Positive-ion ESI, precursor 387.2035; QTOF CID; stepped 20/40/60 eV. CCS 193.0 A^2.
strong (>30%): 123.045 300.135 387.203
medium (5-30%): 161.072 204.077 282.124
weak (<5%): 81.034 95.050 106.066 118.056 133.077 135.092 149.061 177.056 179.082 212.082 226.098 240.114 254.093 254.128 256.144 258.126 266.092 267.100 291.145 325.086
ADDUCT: [M+H]+
FORMULA: C20H26N4O4
SMILES: Cc1cc(C(=O)NCC2CCn3ncc(C(=O)N4CCOCC4)c3C2)c(C)o1
